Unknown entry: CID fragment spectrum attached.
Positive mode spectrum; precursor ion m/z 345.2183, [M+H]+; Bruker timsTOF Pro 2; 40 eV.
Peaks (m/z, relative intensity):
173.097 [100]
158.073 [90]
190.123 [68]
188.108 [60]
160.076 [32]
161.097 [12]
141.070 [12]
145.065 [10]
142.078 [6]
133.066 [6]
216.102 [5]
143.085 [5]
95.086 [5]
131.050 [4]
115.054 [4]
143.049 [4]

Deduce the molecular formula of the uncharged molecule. C20H28N2O3
Functional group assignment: methoxy, urea, benzene ring
Deduced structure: c1c(OC)ccc2c1C1(CC1)CN(C(=O)NC1CCOC(CC)C1)C2
